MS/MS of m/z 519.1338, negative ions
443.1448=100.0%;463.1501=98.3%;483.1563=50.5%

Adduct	[M+Cl]-
Formula	C24H23F3N6S
Precursor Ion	C24H23ClF3N6S-
Fragments	483.1563 C24H22F3N6S-; 463.1501 C24H21F2N6S-; 443.1448 C24H20FN6S-
Groups	tertiary amine; nitrile; benzene ring; indole; piperidine; thiophene; pyrimidine
Smiles	Cc1c(CN2CCC(Nc3ncnc4sc(CC(F)(F)F)cc34)CC2)ccc2[nH]c(C#N)cc12
Instrument	Orbitrap ID-X
Collision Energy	20% (normalized)
